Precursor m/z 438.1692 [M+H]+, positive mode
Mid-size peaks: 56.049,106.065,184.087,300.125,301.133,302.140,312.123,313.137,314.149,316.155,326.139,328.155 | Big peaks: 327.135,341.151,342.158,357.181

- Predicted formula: C21H23N7O2S
- Fragment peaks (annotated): 357.181 C21H21N6+; 342.158 C20H18N6+; 341.151 C20H17N6+; 106.065 C7H8N+
- Chemical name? Pazopanib
- Give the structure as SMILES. N(C)(c1ccc2c(C)n(C)nc2c1)c1ccnc(Nc2ccc(C)c(S(N)(=O)=O)c2)n1
- MS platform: Orbitrap ID-X
- Energy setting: NCE 60
